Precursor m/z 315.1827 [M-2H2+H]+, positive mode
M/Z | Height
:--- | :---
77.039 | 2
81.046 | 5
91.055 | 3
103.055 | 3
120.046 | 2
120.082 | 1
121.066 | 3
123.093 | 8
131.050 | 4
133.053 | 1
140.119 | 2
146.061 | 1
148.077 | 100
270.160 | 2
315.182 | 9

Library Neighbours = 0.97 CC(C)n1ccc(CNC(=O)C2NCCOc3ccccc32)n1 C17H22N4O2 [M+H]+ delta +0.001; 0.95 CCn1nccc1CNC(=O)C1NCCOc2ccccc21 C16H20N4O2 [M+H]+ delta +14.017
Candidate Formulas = C14H27FN4O3 (0.0 ppm), C17H26N4O2 (+3.6 ppm), C12H27ClN8 (+6.3 ppm), C12H26F4N4O (+7.7 ppm), C12H24F2N8 (-7.8 ppm); 14 CHNOPSFCl formulas within 10 ppm
Formula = C17H26N4O2
Fragments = 148.077 C9H10NO+, 131.050 C9H7O+, 123.093 C7H11N2+, 91.055 C7H7+, 81.046 C4H5N2+
Smiles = Cc1ccccc1C(CC(=O)N1CC(C)NC(C)C1)NC(N)=O
Name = [3-(3,5-dimethylpiperazin-1-yl)-1-(2-methylphenyl)-3-oxopropyl]urea
Instrument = Bruker timsTOF Pro 2
Collision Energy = stepped 20/40/60 eV
